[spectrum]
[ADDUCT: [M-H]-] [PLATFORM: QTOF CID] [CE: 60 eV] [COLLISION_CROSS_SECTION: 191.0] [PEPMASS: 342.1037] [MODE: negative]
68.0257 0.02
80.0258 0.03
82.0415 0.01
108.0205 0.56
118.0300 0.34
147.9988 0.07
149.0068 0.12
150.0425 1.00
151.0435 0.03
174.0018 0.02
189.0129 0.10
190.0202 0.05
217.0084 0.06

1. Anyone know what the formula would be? C16H17N5O2S
2. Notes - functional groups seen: amide, benzene ring, thiazole
3. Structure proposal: CC(C)Oc1ccc(-c2csc(NC(=O)Cn3cncn3)n2)cc1
4. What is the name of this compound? N-{4-[4-(propan-2-yloxy)phenyl]-1,3-thiazol-2-yl}-2-(1H-1,2,4-triazol-1-yl)acetamide
